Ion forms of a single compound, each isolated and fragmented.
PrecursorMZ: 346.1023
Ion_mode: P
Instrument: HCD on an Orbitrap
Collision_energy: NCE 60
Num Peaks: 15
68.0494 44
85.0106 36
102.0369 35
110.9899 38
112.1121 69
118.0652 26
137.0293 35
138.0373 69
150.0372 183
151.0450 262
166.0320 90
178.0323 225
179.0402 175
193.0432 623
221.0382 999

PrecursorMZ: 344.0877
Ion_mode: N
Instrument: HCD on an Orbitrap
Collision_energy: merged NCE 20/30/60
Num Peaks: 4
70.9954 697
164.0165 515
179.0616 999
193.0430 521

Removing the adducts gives 345.0950 from 346.1023 as [M+H]+; 345.0950 from 344.0877 as [M-H]-.
Formula: C17H16FN3O2S
Fragments: from the [M+H]+ precursor, 221.0382 C10H9N2O2S+, 193.0432 C9H9N2OS+, 178.0323 C9H8NOS+, 151.0450 C8H9NS+, 150.0372 C8H8NS+
Smiles: Cc1nc(-c2ccco2)sc1CNC(=O)NCc1ccc(F)cc1
